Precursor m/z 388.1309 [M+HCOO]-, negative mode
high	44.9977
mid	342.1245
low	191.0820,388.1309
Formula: C18H18FN3O3
Fragments: 342.1245 C18H17FN3O3-; 191.0820 C10H11N2O2-
Groups: urea; benzene ring; furan; aryl fluoride
Smiles: N(Cc1ccc(F)cc1)C(=O)NCc1ccc(-c2c(C)noc2C)o1
Instrument: Orbitrap ID-X
Collision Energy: NCE 15%
